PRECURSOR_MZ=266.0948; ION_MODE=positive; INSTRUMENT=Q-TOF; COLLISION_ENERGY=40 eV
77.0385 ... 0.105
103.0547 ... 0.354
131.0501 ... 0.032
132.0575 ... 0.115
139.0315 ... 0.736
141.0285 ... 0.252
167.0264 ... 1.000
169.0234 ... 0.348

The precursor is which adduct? [M+H]+
What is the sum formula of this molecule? C14H16ClNO2
Annotated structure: O=C(NCc1cc(Cl)cc2c1OCC2)C1CCC1
Identified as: N-[(5-chloro-2,3-dihydro-1-benzofuran-7-yl)methyl]cyclobutanecarboxamide
